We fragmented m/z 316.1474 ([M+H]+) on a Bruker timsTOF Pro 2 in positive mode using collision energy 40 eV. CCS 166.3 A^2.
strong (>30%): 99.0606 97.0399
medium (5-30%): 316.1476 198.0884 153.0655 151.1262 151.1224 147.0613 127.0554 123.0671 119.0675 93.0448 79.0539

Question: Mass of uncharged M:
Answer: 315.1394
Question: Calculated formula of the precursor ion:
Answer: C14H20F2N3O3+
Question: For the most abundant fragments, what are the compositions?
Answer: 147.0613 C7H9F2O+; 99.0606 C6H8F+; 97.0399 C4H5N2O+
Question: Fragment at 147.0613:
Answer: C7H9F2O+
Question: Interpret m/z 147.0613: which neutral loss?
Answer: C7H11N3O2
Question: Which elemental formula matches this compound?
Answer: C14H19F2N3O3
Question: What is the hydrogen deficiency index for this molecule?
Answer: 6
Question: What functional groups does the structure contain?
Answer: amide
Question: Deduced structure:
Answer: Cc1noc(COC2CN(C(=O)C3CCCC(F)(F)C3)C2)n1
